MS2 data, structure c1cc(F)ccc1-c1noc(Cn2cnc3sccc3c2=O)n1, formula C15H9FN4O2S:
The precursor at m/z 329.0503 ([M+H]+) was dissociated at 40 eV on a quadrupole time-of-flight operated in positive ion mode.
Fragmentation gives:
(95.030 8) (C6H4F+)
(98.006 3)
(110.006 4)
(122.040 5)
(124.993 3)
(126.001 23)
(135.002 100) (C6H3N2S+)
(135.036 3) (C7H4FN2+)
(135.986 8) (C6H2NOS+)
(137.018 21)
(138.002 8)
(149.052 43) (C8H6FN2+)
(150.997 10)
(165.012 50) (C7H5N2OS+)
(167.007 3)
(176.063 2)
Collision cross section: 178.4
